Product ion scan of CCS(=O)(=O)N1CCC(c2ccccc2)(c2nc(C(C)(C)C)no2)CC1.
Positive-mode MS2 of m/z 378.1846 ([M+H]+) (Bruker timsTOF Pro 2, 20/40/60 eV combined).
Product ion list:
378.1854:999 252.1061:281 160.1123:52 158.0969:98 148.0432:140 131.0860:302 122.0271:45 91.0543:86
